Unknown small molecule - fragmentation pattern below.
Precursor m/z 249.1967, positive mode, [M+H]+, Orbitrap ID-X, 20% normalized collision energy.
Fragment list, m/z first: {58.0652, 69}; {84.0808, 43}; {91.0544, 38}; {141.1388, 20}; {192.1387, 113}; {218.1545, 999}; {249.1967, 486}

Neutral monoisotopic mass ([M+H]+): 249.1967 - 1.0073 = 248.1894 Da
5 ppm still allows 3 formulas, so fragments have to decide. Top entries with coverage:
C15H24N2O +2.3 ppm, 100%
C12H25FN2O2 -2.3 ppm, 88%
C13H29O2P -4.4 ppm, 0%
best_formula=C15H24N2O ppm_error=+2.3 rdbe=5
My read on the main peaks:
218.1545 C14H20NO+, loss of methylamine (CH5N)
192.1387 C12H18NO+, loss of C3H7N
91.0544 C7H7+, loss of C8H18N2O; benzyl/tropylium
84.0808 C5H10N+, loss of C10H15NO; tetrahydropyridinium (piperidine type)
58.0652 C3H8N+, loss of C12H17NO
Fragmentation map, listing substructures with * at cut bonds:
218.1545 *CCN1CCC(OCc2ccccc2)CC1
192.1387 *N1CCC(OCc2ccccc2)CC1
91.0544 *Cc1ccccc1
84.0808 *C1CCN(*)CC1
We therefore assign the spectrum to c1ccccc1COC1CCN(CCNC)CC1, a compound of formula C15H24N2O.
